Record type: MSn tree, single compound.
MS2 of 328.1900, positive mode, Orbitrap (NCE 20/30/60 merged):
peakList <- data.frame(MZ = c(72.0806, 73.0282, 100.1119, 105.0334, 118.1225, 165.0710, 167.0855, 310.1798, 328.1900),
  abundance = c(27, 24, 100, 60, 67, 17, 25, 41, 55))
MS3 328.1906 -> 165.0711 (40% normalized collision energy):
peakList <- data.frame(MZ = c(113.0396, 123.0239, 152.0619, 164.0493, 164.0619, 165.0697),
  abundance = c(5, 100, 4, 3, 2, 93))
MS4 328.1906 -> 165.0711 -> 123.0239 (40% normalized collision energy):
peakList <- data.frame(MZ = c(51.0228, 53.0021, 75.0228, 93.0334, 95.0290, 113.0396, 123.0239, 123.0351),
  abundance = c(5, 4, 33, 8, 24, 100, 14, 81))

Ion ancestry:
C20H26NO3+ -(C7H17NO3)-> C13H9+ -(C3H6)-> C10H3+
Q: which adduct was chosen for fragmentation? [M+H]+
Neutral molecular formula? C20H25NO3
Assigned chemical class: Benzene and substituted derivatives / Diphenylmethanes
Deduced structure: CCN(CC)CCOC(=O)C(O)(c1ccccc1)c1ccccc1
What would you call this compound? Benactyzine
